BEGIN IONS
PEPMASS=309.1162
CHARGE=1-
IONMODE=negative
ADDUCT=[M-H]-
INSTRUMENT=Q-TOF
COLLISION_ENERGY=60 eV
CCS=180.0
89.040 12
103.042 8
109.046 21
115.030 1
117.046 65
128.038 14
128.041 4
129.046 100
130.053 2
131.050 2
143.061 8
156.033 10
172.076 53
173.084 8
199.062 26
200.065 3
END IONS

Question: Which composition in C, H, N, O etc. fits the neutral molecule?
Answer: C17H15FN4O
Question: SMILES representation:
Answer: Cc1n[nH]c(-c2ccc(NC(=O)Cc3cccc(F)c3)cc2)n1
